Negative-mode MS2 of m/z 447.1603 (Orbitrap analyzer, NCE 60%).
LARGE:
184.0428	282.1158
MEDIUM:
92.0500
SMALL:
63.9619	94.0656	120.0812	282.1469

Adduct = [M+HCOO]-
Candidate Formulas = C17H29ClF2O6 (+0.1 ppm), C16H29F3N2O2S2 (-0.4 ppm), C18H27FN2O5S (-0.9 ppm), C21H26N2O4S (+1.9 ppm), C19H29ClFN2O2P (-4.5 ppm); 67 CHNOPSFCl formulas within 5 ppm
Formula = C21H26N2O4S
Fragments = 282.1158 C14H20NO3S-, 120.0812 C8H10N-, 92.0500 C6H6N-
Smiles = Cc1ccc(C)c(S(=O)(=O)NC2CCCC(OC(=O)Nc3ccccc3)C2)c1
